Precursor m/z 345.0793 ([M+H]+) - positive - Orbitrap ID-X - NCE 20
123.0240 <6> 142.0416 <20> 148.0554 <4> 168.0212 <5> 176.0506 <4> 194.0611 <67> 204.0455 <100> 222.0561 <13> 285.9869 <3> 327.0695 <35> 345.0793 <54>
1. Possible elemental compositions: C13H19F3O3S2 (-2.2 ppm), C18H14ClFN2O2 (-2.2 ppm), C19H18ClO2P (-3.7 ppm), C19H17FOS2 (+4.5 ppm); 59 CHNOPSFCl formulas within 5 ppm
2. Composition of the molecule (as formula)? C18H14ClFN2O2
3. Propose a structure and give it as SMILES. Cc1c(Cl)cccc1NC(=O)Cc1cc(-c2ccc(F)cc2)on1
